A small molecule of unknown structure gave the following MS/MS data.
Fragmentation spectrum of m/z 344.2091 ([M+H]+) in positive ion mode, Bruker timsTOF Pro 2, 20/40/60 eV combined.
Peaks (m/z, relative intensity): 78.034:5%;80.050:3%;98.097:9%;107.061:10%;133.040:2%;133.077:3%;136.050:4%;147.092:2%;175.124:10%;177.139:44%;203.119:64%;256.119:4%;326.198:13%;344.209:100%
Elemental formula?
C18H25N5O2
Predicted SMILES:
COCCn1ccc(NC(=O)c2ccc(N3CCC(C)CC3)nc2)n1
Identity:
N-[1-(2-methoxyethyl)-1H-pyrazol-3-yl]-6-(4-methylpiperidin-1-yl)pyridine-3-carboxamide
